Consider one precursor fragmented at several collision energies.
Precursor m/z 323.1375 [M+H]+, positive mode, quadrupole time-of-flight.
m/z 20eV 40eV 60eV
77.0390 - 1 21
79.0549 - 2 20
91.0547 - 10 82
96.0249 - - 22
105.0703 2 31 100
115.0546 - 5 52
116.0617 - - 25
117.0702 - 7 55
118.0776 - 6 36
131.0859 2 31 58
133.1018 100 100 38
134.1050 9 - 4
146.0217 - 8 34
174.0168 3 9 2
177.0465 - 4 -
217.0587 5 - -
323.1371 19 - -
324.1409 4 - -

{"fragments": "146.0217 C6H3F3N+, 131.0859 C10H11+, 118.0776 C9H10+, 117.0702 C9H9+, 115.0546 C9H7+, 105.0703 C8H9+, 91.0547 C7H7+, 77.0390 C6H5+", "formula": "C17H17F3N2O", "smiles": "FC(F)(F)c1ncccc1C(=O)NCCc1c(C)cccc1C"}
